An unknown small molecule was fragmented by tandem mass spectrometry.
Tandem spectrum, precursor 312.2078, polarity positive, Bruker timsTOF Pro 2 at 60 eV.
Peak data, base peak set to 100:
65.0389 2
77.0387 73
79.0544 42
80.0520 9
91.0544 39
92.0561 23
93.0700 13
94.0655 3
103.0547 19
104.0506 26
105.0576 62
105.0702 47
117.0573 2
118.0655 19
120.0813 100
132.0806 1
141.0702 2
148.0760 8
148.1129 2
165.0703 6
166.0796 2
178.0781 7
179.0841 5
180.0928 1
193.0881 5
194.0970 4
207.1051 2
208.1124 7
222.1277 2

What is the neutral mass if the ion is [M+H]+? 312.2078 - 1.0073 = 311.2005 Da.
Formula: C19H25N3O, +2.4 ppm, RDBE 9 (one of 15 candidates at 10 ppm).
Annotated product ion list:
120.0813 C8H10N+, loss of C11H16N2O
105.0702 C8H9+, loss of C11H17N3O
105.0576 C7H7N+, loss of C12H19N2O
104.0506 C7H6N+, loss of C12H20N2O
91.0544 C7H7+, loss of C12H19N3O; benzyl/tropylium
79.0544 C6H7+, loss of C13H19N3O
77.0387 C6H5+, loss of C13H21N3O; phenyl
Fragments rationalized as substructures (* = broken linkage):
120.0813 *c1cccc(N(C)C)c1
105.0702 *Cc1ccccc1C*
Verdict: CN(C)Cc1ccccc1CNC(=O)c1cccc(N(C)C)c1 (formula C19H25N3O).
